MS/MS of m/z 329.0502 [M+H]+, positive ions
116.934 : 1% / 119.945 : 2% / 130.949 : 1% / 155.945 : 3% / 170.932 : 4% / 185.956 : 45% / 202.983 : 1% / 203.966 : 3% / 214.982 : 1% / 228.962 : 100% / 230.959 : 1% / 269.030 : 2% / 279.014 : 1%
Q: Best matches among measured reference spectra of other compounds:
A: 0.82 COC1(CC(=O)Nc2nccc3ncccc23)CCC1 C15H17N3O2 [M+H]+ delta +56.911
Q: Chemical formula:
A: C13H17BrN2O3
Q: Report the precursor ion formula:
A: C13H18BrN2O3+
Q: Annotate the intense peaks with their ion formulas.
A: 228.962 C7H6BrN2O2+; 185.956 C6H5BrNO+; 170.932 C5H2BrNO+
Q: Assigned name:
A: N-(5-bromo-4-methoxypyridin-2-yl)-2-cyclopropyl-2-methoxypropanamide
Q: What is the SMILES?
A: COc1cc(NC(=O)C(C)(OC)C2CC2)ncc1Br
Q: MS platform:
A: Bruker timsTOF Pro 2
Q: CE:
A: 40 eV
Q: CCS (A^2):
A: 169.5
